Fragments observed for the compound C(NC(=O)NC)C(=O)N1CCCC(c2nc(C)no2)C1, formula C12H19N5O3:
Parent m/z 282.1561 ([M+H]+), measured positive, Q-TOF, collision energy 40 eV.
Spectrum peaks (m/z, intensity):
70.0655|24
82.0648|21
83.0212|9
84.0805|32
110.0597|15
115.0488|7
139.0859|97
168.1104|15
168.1148|100
208.1107|18
225.1319|8
